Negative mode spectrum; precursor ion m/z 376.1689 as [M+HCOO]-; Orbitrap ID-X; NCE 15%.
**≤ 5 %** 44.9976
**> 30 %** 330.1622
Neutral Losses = CH2O2 (formic acid from the adduct) to 330.1622
Formula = C18H22FN3O2
Smiles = CC(C)NC(=O)C1CC(=O)N(CCc2c[nH]c3ccc(F)cc23)C1
